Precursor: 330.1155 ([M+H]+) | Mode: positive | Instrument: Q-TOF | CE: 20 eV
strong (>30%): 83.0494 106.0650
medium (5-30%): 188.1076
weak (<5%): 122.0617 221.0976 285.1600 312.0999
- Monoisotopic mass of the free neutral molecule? 329.1086
- Which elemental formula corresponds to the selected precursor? C18H20NO3S+
- Assignment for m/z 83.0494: C5H7O+
- m/z 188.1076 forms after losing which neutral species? C6H6O2S
- Suggest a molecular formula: C18H19NO3S
- DBE: 10
- Write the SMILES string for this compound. CC1CC1C(=O)Nc1ccccc1CS(=O)(=O)c1ccccc1
